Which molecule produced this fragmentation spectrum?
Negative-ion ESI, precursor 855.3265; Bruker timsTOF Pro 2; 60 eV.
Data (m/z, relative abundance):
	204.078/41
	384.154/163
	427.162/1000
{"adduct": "[2M-H]-", "neutral_mass": "428.1671", "precursor_ion": "C38H45F6N8O8-", "fragments": "204.078 C10H10N3O2-", "formula": "C19H23F3N4O4", "groups": "amide, pyridine, pyrimidine, trifluoromethyl", "smiles": "C1CC(NC(=O)c2cnc3c(c2)c(=O)[nH]c(=O)n3CCC)CC(OCC(F)(F)F)C1"}
